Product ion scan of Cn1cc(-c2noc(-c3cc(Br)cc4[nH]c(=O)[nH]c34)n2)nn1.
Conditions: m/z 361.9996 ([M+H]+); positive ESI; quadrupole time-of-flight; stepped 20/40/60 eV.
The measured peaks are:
362.000: I = 0.25; 292.968: I = 0.24; 265.956: I = 0.07; 263.942: I = 0.05; 238.946: I = 1.00; 210.951: I = 0.29; 208.934: I = 0.03; 183.940: I = 0.04; 182.956: I = 0.61; 103.030: I = 0.03
Ion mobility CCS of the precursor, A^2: 180.6
